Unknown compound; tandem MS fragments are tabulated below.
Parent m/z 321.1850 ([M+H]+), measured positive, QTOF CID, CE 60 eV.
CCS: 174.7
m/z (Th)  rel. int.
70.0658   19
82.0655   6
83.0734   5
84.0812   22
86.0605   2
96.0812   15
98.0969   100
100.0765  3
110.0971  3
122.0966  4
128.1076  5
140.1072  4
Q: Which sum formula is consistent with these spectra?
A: C14H28N2O4S
Q: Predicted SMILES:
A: CCOCC(O)CN1CCC(S(=O)(=O)N2CCCC2)CC1
Q: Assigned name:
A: 1-ethoxy-3-[4-(pyrrolidine-1-sulfonyl)piperidin-1-yl]propan-2-ol
